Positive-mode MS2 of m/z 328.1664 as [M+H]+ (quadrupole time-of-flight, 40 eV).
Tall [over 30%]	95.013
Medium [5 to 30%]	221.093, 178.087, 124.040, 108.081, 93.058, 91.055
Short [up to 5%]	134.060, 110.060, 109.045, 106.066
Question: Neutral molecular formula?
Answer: C18H21N3O3
Question: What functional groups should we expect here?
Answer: amide; urea; benzene ring; piperidine; furan
Question: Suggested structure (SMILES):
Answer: Cc1cccc(NC(=O)NC2CCN(C(=O)c3ccco3)CC2)c1
Question: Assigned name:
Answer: 1-[1-(furan-2-carbonyl)piperidin-4-yl]-3-(3-methylphenyl)urea
